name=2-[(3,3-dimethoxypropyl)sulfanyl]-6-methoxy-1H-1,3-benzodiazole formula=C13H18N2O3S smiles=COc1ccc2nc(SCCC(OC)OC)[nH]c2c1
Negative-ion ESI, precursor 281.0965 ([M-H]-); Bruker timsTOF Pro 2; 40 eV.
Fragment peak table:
mz <- c(119.025, 162.998, 164.005, 178.021, 179.028)
intensity <- c(5, 100, 81, 3, 5)
ion <- c(NA, "C7H3N2OS-", "C7H4N2OS-", "C8H6N2OS-", "C8H7N2OS-")
Collision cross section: 166.4
